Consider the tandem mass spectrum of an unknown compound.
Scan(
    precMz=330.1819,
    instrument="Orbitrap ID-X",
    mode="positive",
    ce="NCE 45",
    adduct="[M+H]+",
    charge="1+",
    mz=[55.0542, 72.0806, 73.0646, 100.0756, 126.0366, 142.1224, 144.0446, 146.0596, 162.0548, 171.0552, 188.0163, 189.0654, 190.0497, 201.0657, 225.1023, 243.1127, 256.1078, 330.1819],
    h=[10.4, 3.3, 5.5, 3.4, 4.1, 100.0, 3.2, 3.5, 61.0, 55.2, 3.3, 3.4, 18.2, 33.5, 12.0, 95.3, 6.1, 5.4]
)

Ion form [M+H]+; neutral M computed as 330.1819 - 1.0073 = 329.1746.
Exam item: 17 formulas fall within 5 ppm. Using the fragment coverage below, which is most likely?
C10H25ClFN7O2 +1.2 ppm, 69%
C9H25FN7O3P +1.7 ppm, 83%
C18H23N3O3 +2.1 ppm, 98%
C13H24ClN7O +4.7 ppm, 79%
Looks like C18H23N3O3 is the answer: fragments fit, +2.1 ppm, RDBE 9.
The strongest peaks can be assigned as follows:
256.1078 C14H14N3O2+, loss of C4H10O
243.1127 C14H15N2O2+, loss of morpholine (C4H9NO)
225.1023 C14H13N2O+, loss of C4H11NO2
201.0657 C11H9N2O2+, loss of C7H15NO
171.0552 C10H7N2O+, loss of C8H17NO2
146.0596 C9H8NO+, loss of C9H16N2O2
142.1224 C8H16NO+, loss of C10H8N2O2
73.0646 C4H9O+, loss of C14H15N3O2
55.0542 C4H7+, loss of C14H17N3O3
Possible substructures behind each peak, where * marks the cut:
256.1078 *N(*)CCCCNC(=O)c1cc(=O)c2ccccc2[nH]1
243.1127 *CCCCNC(=O)c1cc(=O)c2ccccc2[nH]1
201.0657 *CNC(=O)c1cc(=O)c2ccccc2[nH]1
146.0596 *c1cc(=O)c2ccccc2[nH]1
We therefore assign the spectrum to O=C(NCCCCN1CCOCC1)c1cc(=O)c2ccccc2[nH]1, a compound of formula C18H23N3O3.
